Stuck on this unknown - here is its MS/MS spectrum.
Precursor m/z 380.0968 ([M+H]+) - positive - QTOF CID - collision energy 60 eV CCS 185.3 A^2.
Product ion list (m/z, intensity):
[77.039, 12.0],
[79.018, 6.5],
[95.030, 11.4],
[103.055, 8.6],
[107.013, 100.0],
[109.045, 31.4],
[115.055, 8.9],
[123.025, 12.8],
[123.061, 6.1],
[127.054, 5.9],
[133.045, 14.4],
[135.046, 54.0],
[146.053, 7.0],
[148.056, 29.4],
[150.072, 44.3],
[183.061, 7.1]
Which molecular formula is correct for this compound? C18H18FNO5S. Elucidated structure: O=S(=O)(c1ccc2c(c1)OCCO2)N1CCOC(c2ccc(F)cc2)C1.
